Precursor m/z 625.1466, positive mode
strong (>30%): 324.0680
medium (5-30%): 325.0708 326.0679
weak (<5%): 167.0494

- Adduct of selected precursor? [2M+Na]+
- Monoisotopic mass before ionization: 301.0784
- Empirical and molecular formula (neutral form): C13H16FNO4S
- Structure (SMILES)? Cc1cc(S(=O)(=O)N2CCC(C)(C(=O)O)C2)ccc1F
- Common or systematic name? 1-(4-fluoro-3-methylbenzenesulfonyl)-3-methylpyrrolidine-3-carboxylic acid
- MS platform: Bruker timsTOF Pro 2
- Collision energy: 40 eV
- CCS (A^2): 240.3
